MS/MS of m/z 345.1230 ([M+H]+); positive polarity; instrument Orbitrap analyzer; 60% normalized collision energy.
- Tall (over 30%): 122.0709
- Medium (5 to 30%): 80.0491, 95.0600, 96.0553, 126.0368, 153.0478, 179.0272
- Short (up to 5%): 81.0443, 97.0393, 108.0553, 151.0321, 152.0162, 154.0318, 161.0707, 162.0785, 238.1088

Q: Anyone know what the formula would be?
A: C14H16N8OS
Q: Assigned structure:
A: Cc1sc(-n2cnnn2)c(C(=O)NCCNc2ncccn2)c1C
